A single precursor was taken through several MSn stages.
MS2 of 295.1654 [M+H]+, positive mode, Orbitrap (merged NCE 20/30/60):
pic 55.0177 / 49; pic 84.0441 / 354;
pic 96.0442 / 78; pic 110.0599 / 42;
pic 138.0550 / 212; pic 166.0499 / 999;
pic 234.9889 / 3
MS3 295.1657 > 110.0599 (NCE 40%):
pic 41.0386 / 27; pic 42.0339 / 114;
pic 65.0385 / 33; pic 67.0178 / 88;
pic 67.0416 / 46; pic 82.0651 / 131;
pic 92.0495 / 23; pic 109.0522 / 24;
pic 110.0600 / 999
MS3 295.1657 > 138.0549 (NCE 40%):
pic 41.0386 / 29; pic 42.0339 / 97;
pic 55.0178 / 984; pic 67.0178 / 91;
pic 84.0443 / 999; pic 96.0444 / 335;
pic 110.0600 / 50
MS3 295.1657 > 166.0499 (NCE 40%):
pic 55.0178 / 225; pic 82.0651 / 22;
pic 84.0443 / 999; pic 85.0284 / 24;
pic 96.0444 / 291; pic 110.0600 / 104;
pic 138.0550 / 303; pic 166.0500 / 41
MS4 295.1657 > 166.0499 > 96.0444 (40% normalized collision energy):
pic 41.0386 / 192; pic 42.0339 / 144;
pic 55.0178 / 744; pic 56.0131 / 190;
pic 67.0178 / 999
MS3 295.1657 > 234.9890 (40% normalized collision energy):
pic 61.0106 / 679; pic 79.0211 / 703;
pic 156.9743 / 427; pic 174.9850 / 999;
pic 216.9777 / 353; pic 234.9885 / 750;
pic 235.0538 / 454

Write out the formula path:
C15H23N2O4+ -(C9H15NO3)-> C6H8NO+
C15H23N2O4+ -(C8H15NO2)-> C7H8NO2+
C15H23N2O4+ -(C7H15NO)-> C8H8NO3+ -(C3H2O2)-> C5H6NO+
Question: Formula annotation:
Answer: C15H22N2O4
Question: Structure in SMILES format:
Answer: CCC1(NC(=O)Cn2c(C)cc(O)cc2=O)CCOCC1
Question: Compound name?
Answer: N-(4-ethyloxan-4-yl)-2-(4-hydroxy-6-methyl-2-oxo-1,2-dihydropyridin-1-yl)acetamide
